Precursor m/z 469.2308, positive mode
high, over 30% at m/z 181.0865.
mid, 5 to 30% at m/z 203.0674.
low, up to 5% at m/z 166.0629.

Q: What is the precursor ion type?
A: [M+H]+
Q: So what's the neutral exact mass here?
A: 468.2224
Q: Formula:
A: C27H30F2N2O3
Q: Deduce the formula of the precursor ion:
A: C27H31F2N2O3+
Q: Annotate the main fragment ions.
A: 203.0674 C13H9F2+; 181.0865 C10H13O3+
Q: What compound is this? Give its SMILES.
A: COc1ccc(CN2CCN(C(c3ccc(F)cc3)c3ccc(F)cc3)CC2)c(OC)c1OC
Q: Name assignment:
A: lomerizine
Q: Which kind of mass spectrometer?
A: Orbitrap ID-X
Q: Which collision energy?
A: 20% (normalized)
